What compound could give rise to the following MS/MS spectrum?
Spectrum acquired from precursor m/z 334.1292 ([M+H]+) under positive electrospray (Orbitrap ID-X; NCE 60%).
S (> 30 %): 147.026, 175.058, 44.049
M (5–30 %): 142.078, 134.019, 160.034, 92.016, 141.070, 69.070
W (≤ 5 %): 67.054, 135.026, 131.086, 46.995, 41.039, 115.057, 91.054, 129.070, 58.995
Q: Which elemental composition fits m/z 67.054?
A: C5H7+
Q: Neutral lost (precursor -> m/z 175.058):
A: C7H13NOS
Q: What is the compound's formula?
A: C18H23NOS2
Q: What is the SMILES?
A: CC(Cc1csc2ccccc12)NC(=O)CSC1CCCC1
